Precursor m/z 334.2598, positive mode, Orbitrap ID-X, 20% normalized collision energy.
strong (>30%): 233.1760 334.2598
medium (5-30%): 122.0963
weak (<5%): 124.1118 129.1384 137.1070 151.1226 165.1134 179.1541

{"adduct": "[M+H]+", "formula": "C18H31N5O", "fragments": "233.1760 C13H21N4+; 129.1384 C7H17N2+; 122.0963 C8H12N+", "smiles": "c1c(CN2CCC(NC3CCOCC3)CC2)nnn1C1CCCC1", "name": "1-[(1-cyclopentyl-1H-1,2,3-triazol-4-yl)methyl]-N-(oxan-4-yl)piperidin-4-amine"}
